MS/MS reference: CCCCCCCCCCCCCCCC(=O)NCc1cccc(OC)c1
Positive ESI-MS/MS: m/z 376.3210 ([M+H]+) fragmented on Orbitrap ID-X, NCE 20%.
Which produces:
  121.0642,409 [C8H9O+]
  138.0908,28 [C8H12NO+]
  239.2364,33 [C16H31O+]
  376.3206,1000 [C24H42NO2+]
